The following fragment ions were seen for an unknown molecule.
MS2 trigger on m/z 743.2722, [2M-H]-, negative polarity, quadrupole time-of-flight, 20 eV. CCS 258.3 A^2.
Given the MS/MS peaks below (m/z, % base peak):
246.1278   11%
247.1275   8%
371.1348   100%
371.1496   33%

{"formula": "C16H19F3N4O3", "smiles": "Cc1ccc(C(=O)NC2CC2)cc1NCC(=O)NC(=O)NCC(F)(F)F"}
